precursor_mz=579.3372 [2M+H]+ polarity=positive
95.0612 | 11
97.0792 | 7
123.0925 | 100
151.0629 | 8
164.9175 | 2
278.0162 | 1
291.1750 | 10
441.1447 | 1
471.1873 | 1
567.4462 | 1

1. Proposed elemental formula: C13H19N7O
2. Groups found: amide; imidazole
3. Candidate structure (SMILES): CCn1ccnc1C(C)NC(=O)c1nc2n(n1)CCCN2
4. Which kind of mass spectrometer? Bruker timsTOF Pro 2
5. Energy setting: 60 eV
6. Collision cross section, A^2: 271.5
